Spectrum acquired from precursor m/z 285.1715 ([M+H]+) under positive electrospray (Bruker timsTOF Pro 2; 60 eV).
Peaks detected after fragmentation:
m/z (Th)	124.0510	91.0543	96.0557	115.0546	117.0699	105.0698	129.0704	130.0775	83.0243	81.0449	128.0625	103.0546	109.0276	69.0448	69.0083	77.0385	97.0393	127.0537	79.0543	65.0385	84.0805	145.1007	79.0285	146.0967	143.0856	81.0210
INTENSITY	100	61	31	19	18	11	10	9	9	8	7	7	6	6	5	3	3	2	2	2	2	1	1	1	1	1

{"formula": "C16H20N4O", "smiles": "Cn1nccc1NC(=O)N1CCC(c2ccccc2)CC1"}
